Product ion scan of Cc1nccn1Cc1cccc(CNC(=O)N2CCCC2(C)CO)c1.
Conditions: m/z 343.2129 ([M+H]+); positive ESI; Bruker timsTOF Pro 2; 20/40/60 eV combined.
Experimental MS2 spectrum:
intense (above 30% of base peak): 146.0607 [C9H8NO+], 228.1140 [C13H14N3O+], 343.2134 [C19H27N4O2+] | moderate (5-30%): 105.0705 [C8H9+], 114.0920 [C6H12NO+], 120.0814 [C8H10N+] | faint (below 5%): 84.0810 [C5H10N+], 91.0546 [C7H7+], 96.0812 [C6H10N+], 98.0968 [C6H12N+], 103.0545 [C8H7+], 116.1075 [C6H14NO+], 185.1083 [C12H13N2+], 195.1496, 202.1350 [C12H16N3+], 261.1604 [C15H21N2O2+]
CCS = 176.3
